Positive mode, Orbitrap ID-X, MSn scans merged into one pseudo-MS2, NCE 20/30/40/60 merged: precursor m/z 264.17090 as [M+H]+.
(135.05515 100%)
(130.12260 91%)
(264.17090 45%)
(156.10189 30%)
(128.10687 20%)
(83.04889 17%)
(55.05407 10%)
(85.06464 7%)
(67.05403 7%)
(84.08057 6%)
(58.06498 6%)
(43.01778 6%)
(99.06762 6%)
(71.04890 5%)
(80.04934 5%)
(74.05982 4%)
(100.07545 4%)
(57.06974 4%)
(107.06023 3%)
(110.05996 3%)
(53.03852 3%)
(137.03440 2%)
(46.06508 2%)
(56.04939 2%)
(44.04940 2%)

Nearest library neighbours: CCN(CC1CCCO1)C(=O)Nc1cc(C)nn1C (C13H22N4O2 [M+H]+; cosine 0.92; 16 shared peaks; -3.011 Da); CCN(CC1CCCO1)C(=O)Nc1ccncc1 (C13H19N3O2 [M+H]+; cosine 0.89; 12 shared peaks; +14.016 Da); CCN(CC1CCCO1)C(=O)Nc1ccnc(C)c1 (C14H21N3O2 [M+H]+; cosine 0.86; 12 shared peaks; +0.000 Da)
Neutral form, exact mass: 263.1634
Formula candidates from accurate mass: C14H21N3O2 (+0.9 ppm), C7H21N9S (-1.7 ppm), C11H22FN3O3 (-3.4 ppm), C9H22ClN7 (+4.2 ppm)
Anyone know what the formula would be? C14H21N3O2
Molecular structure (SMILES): CCN(CC1CCCO1)C(=O)Nc1ccncc1C
